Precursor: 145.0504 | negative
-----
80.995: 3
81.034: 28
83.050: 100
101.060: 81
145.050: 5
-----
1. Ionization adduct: [M-H]-
2. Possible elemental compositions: C6H10O4 (-1.6 ppm)
3. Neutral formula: C6H10O4
4. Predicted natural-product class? Fatty acids; Fatty Acids and Conjugates
5. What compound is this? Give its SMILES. O=C(O)CCCCC(=O)O
6. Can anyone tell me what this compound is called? adipic acid
7. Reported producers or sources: Homo sapiens, Arabidopsis thaliana
8. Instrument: Orbitrap ID-X
9. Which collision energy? NCE 30%
